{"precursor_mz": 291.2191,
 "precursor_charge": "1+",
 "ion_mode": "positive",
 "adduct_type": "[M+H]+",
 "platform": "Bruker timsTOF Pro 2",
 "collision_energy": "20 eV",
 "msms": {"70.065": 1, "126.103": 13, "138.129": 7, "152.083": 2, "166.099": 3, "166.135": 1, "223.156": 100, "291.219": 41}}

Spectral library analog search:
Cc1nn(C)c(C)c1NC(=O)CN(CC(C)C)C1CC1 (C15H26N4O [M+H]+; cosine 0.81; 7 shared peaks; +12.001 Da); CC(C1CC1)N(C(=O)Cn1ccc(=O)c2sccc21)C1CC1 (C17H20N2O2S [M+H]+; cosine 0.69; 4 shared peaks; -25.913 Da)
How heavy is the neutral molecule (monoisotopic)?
290.2107
Formula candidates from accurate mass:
C15H31ClN2O (-2.3 ppm), C16H26N4O (+4.0 ppm), C16H34S2 (+5.6 ppm), C15H30O5 (+8.6 ppm), C9H23FN10 (+9.3 ppm); 8 CHNOPSFCl formulas within 10 ppm
Elemental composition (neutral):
C16H26N4O
Any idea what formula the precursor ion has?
C16H27N4O+
Structure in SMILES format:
Cc1nn(C)c(C)c1NC(=O)CN(C1CCCC1)C1CC1
Compound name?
2-[cyclopentyl(cyclopropyl)amino]-N-(1,3,5-trimethyl-1H-pyrazol-4-yl)acetamide
